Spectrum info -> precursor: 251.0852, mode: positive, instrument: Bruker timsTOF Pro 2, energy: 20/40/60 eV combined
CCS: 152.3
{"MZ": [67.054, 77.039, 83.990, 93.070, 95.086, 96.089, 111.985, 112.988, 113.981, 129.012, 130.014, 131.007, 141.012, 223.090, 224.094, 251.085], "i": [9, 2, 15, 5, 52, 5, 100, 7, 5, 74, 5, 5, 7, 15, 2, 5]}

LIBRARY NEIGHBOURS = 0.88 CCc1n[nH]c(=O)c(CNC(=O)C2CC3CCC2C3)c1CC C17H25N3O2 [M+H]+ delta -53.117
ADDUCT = [M+H-CH3OH]+
FORMULA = C13H18N2O3S
FRAGMENTS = 223.090 C11H15N2OS+, 141.012 C5H5N2OS+, 129.012 C4H5N2OS+, 111.985 C4H2NOS+, 95.086 C7H11+, 93.070 C7H9+, 83.990 C3H2NS+, 67.054 C5H7+
GROUPS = ester, amide, methoxy, thiazole
SMILES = COC(=O)C1(CNC(=O)c2cscn2)CCCCC1
